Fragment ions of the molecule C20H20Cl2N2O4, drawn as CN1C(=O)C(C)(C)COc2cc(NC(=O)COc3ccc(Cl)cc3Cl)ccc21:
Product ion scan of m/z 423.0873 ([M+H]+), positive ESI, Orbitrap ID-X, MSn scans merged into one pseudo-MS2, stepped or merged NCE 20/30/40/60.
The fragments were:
[149.0469,15]; [149.0707,17]; [163.0625,12]; [176.0579,21];
[177.0657,17]; [191.0813,35]; [338.0216,11]; [353.0448,100]
